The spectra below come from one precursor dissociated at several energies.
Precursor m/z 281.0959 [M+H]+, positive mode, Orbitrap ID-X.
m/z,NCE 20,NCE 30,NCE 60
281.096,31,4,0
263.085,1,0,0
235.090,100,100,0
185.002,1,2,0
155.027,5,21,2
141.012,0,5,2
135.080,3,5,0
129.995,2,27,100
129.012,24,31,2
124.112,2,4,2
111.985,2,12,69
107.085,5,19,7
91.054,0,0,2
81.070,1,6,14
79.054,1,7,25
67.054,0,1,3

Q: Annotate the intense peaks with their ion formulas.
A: 235.090 C12H15N2OS+; 155.027 C6H7N2OS+; 129.012 C4H5N2OS+; 111.985 C4H2NOS+; 107.085 C8H11+; 81.070 C6H9+; 79.054 C6H7+
Q: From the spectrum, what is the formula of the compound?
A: C13H16N2O3S
Q: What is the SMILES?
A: C1(C(=O)O)CC2CCCCC2N1C(=O)c1cscn1
